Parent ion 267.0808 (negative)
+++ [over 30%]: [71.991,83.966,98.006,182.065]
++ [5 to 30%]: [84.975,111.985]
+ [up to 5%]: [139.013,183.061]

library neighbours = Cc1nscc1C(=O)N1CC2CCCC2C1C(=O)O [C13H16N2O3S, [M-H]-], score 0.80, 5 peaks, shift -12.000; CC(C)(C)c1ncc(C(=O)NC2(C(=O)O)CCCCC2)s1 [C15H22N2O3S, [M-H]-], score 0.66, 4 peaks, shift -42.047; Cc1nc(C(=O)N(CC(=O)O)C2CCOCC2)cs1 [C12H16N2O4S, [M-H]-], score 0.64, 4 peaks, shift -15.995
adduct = [M-H]-
formula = C12H16N2O3S
fragments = 182.065 C9H12NOS-; 111.985 C4H2NOS-; 98.006 C4H4NS-
rdbe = 6
smiles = Cc1nscc1C(=O)N1CCC(C)(C(=O)O)CC1
instrument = Bruker timsTOF Pro 2
collision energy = 60 eV
ccs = 187.0
